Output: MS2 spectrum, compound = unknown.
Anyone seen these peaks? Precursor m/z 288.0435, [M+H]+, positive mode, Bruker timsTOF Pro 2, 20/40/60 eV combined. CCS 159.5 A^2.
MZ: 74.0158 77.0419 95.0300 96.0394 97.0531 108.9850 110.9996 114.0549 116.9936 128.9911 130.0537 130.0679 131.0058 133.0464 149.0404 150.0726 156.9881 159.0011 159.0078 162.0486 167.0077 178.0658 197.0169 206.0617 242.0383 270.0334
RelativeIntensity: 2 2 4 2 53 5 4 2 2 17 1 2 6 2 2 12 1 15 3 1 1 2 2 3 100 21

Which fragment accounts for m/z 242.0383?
C11H10ClFNO2+
What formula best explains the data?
C12H11ClFNO4
Structure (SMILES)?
O=C(COc1ccc(F)cc1Cl)NC1(C(=O)O)CC1
